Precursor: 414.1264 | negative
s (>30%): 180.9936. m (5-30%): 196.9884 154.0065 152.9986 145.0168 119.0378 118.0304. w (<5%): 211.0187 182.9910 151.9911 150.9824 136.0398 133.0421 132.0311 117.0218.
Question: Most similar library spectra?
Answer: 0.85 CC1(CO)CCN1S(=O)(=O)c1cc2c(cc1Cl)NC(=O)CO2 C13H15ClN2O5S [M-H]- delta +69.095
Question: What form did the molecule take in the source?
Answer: [M-H]-
Question: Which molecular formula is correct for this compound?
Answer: C18H26ClN3O4S
Question: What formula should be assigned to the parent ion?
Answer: C18H25ClN3O4S-
Question: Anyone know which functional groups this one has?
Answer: lactam, tertiary amine, sulfonamide, benzene ring, piperidine, aryl chloride
Question: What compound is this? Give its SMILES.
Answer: O=C1COc2cc(S(=O)(=O)NCC3CCCCN3CCCC)c(Cl)cc2N1
Question: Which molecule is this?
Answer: N-[(1-butylpiperidin-2-yl)methyl]-6-chloro-3-oxo-3,4-dihydro-2H-1,4-benzoxazine-7-sulfonamide
Question: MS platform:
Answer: Bruker timsTOF Pro 2
Question: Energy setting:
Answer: 60 eV
Question: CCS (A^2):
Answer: 194.7
